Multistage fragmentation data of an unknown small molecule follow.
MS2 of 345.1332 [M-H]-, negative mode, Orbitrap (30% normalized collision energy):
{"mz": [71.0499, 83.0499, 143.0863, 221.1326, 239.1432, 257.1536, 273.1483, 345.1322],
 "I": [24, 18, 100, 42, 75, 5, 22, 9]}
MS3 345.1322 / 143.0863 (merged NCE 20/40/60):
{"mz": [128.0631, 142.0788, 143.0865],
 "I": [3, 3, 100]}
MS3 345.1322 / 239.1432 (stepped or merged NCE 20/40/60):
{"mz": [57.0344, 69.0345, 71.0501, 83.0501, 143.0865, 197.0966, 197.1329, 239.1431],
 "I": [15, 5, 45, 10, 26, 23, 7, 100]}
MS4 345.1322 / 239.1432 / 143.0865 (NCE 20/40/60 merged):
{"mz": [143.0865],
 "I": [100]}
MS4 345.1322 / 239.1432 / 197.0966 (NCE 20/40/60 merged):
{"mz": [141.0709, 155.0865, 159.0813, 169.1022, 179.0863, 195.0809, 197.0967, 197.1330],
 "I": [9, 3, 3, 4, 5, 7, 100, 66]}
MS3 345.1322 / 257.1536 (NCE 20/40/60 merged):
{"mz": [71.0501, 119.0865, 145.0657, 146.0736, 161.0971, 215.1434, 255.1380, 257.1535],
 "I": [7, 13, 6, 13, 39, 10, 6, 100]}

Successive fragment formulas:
C19H21O6-, minus C8H10O6 gives C11H11-
C19H21O6-, minus C2H2O5 gives C17H19O-, minus C6H8O gives C11H11-
C19H21O6-, minus C2H2O5 gives C17H19O-, minus C3H6 gives C14H13O-
C19H21O6-, minus C2O4 gives C17H21O2-
{"formula": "C19H22O6", "class": "Terpene lactones", "name": "Gibberellic Acid 3-Isolactone", "smiles": "C=C1CC23CC1(O)CCC2C1=CC2OC(=O)C(C)(C2O)C1C3C(=O)O"}
